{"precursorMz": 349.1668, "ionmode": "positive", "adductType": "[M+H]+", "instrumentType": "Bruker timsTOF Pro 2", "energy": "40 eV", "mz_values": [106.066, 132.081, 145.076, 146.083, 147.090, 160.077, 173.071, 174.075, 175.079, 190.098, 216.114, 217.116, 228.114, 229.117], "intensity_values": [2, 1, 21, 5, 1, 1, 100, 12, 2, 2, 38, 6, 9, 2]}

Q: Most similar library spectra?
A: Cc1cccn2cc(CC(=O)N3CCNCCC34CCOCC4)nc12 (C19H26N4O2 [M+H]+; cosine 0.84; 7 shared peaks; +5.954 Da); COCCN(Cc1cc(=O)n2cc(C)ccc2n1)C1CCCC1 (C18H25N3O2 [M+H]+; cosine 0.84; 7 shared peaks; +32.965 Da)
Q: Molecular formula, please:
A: C20H20N4O2
Q: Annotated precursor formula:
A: C20H21N4O2+
Q: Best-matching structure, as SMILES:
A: Cc1nc2cc(C(=O)NC3CCN(c4ccccc4)C3=O)ccc2n1C
Q: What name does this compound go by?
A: 1,2-dimethyl-N-(2-oxo-1-phenylpyrrolidin-3-yl)-1H-1,3-benzodiazole-5-carboxamide
